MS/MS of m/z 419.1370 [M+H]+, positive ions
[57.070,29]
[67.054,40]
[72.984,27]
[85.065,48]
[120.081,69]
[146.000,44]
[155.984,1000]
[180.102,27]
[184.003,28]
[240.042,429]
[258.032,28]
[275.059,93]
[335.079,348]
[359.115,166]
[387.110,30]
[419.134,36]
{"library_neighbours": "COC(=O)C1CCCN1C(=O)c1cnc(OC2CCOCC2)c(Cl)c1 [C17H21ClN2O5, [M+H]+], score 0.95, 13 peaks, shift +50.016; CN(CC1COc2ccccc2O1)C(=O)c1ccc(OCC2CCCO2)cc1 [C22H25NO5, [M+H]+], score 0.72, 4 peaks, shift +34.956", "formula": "C21H23ClN2O5", "diagnostic_ions": "120.081 = phenylalanine immonium, 57.070 = butyl cation", "smiles": "c1(Cl)cc(C(=O)NC(Cc2ccccc2)C(=O)OC)cnc1OC1CCOCC1", "instrument": "Orbitrap ID-X", "collision_energy": "merged NCE 20/30/60"}
